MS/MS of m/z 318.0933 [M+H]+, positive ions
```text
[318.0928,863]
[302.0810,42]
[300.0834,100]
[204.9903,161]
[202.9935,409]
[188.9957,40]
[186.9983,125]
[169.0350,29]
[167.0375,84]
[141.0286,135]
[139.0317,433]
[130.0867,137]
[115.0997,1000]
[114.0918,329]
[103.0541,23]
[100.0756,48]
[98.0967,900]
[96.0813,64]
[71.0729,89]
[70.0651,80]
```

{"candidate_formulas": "C14H20ClNO3S (+2.5 ppm), C12H16FN3O4S (+4.6 ppm), C12H17ClFN5S (-5.4 ppm), C9H20FN3O4S2 (-6.0 ppm), C9H14F3N3O6 (+8.1 ppm); 58 CHNOPSFCl formulas within 10 ppm", "formula": "C14H20ClNO3S", "fragments": "139.0317 C8H8Cl+, 115.0997 C6H13NO+, 98.0967 C6H12N+", "smiles": "c1(Cl)cc(C)c(S(=O)(=O)N2CC(C)OC(C)C2)cc1C", "instrument": "Bruker timsTOF Pro 2", "collision_energy": "20 eV", "ccs": "168.0"}
